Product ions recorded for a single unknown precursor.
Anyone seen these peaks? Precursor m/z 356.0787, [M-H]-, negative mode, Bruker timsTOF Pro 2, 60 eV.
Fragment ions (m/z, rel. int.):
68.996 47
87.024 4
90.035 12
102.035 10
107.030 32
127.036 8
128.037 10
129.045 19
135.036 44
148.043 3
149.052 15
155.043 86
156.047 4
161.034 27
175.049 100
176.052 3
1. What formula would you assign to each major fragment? 175.049 C7H6F3N2-; 161.034 C6H4F3N2-; 155.043 C7H5F2N2-; 135.036 C7H4FN2-; 68.996 CF3-
2. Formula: C16H15ClF3N3O
3. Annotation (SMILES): Cc1ccc(Cl)cc1NC(=O)Cn1nc(C(F)(F)F)c2c1CCC2
4. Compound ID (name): N-(5-chloro-2-methylphenyl)-2-[3-(trifluoromethyl)-1H,4H,5H,6H-cyclopenta[c]pyrazol-1-yl]acetamide
